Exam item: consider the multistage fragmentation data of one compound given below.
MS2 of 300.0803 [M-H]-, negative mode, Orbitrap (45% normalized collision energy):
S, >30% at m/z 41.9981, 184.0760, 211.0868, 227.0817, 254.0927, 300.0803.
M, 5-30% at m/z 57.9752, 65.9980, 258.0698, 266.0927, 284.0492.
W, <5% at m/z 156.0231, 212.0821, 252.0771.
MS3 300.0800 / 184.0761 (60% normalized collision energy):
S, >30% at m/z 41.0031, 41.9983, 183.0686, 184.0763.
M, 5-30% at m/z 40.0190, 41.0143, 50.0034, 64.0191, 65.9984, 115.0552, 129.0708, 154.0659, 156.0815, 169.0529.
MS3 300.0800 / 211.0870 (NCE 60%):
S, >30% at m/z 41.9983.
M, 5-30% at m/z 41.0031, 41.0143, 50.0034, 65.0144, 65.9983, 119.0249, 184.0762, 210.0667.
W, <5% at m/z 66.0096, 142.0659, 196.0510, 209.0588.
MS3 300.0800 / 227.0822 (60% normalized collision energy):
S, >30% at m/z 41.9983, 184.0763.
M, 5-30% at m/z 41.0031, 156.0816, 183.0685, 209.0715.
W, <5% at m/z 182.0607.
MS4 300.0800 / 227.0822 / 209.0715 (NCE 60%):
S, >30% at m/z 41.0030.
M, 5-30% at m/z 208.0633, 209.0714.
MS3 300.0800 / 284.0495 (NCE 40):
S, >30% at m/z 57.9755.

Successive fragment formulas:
C15H14N3O2S-, minus C2H3NOS gives C13H11N2O-
C15H14N3O2S-, minus CH4 gives C14H10N3O2S-
- Identify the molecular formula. C15H15N3O2S
- Translate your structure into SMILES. CSc1nc(=O)c2c([nH]1)NC(=O)CC2c1ccc(C)cc1
